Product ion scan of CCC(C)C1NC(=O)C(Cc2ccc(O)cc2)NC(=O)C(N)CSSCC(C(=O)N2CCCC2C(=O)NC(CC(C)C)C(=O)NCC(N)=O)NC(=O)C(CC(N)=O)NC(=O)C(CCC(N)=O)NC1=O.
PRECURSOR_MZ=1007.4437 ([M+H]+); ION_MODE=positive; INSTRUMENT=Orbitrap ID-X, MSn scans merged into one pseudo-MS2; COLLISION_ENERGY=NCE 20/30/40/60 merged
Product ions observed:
70.0649 100 C4H8N+
83.0602 23
84.0441 42
86.0962 62 C5H12N+
131.9934 19
136.0754 71 C8H10NO+
183.1490 30
211.1440 41
242.1500 26 C11H20N3O3+
243.1085 25
285.1923 75 C13H25N4O3+
295.0571 43
312.1302 17
323.0518 51
412.1356 18
723.2587 23 C30H43N8O9S2+
